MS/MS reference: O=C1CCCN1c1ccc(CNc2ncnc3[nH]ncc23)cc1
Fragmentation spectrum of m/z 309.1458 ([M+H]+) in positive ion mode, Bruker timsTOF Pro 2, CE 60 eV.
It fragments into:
69.034:110 / 89.039:37 / 90.047:42 / 91.055:115 / 106.066:999 / 118.066:171 / 119.074:177 / 131.086:126 / 144.081:161 / 145.089:52 / 146.097:62 / 174.093:312
